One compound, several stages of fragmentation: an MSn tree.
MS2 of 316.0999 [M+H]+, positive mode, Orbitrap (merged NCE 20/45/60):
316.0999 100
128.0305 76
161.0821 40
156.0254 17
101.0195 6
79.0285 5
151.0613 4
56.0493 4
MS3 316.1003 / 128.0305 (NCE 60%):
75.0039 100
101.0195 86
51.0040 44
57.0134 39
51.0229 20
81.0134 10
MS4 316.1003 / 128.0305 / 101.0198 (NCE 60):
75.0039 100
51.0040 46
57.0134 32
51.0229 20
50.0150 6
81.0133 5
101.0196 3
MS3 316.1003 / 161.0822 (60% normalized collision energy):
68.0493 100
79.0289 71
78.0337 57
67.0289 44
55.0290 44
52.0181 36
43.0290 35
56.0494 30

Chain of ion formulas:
C15H12F2N5O+, minus C9H8N4O gives C6H4F2N+, minus CHN gives C5H3F2+
C15H12F2N5O+, minus C7H3F2NO gives C8H9N4+
Q: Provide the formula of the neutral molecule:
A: C15H11F2N5O
Q: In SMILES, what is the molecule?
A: O=C(Nc1ccc(F)c(F)c1)c1ccc2nnc(C3CC3)n2n1
